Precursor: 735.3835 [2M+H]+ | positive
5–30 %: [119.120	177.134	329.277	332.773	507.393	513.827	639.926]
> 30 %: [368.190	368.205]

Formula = C21H25N3O3
Smiles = O=C(Nc1cc(CCOC)ccn1)C(c1ccccc1)N1CCCCC1=O
Name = N-[4-(2-methoxyethyl)pyridin-2-yl]-2-(2-oxopiperidin-1-yl)-2-phenylacetamide
Instrument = Bruker timsTOF Pro 2
Collision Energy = 20 eV
